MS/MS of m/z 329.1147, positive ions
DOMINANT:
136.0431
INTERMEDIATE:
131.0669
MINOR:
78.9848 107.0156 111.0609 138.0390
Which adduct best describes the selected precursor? [M+H]+
Which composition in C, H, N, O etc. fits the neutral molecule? C12H19F3N2O3S
What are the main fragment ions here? 136.0431 C4H10NO2S+, 131.0669 C7H9F2+, 107.0156 C3H7O2S+, 78.9848 CH3O2S+
Canonical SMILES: O=C(NC1CCCC(C(F)(F)F)C1)N1CCS(=O)(=O)CC1
MS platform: Bruker timsTOF Pro 2
Which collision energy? stepped 20/40/60 eV
Collision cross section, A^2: 173.4
